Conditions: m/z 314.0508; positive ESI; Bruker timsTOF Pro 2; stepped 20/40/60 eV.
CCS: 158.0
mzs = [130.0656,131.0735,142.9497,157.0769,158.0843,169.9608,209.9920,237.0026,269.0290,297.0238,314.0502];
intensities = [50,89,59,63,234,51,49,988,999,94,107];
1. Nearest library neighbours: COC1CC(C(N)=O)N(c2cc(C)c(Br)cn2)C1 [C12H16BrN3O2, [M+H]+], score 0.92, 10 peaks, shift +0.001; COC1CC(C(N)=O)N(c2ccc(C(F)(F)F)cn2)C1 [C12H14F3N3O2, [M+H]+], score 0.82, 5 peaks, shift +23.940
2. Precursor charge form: [M+H]+
3. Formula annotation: C12H16BrN3O2
4. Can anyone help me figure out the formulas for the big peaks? 297.0238 C12H14BrN2O2+; 269.0290 C11H14BrN2O+; 237.0026 C10H10BrN2+; 209.9920 C9H9BrN+; 169.9608 C6H5BrN+; 158.0843 C10H10N2+; 157.0769 C10H9N2+
5. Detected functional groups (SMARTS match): amide, methoxy, pyridine, pyrrolidine, aryl bromide
6. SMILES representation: COC1CC(C(N)=O)N(c2ccc(Br)c(C)n2)C1
